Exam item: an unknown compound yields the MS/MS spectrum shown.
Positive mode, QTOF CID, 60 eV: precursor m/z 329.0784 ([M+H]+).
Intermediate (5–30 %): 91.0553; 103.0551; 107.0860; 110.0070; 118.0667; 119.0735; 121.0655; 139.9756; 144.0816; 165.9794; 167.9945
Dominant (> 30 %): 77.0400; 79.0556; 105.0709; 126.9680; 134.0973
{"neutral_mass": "328.0704", "precursor_ion": "C17H17N2OS2+", "fragments": "165.9794 C7H4NS2+; 134.0973 C9H12N+; 105.0709 C8H9+; 103.0551 C8H7+; 77.0400 C6H5+", "diagnostic_ions": "77.0400 = phenyl", "formula": "C17H16N2OS2", "rdbe": "11", "groups": "amide; benzene ring; thiophene; thiazole", "smiles": "Cc1cccc(N(C)C(=O)c2cnc(-c3ccsc3)s2)c1C"}
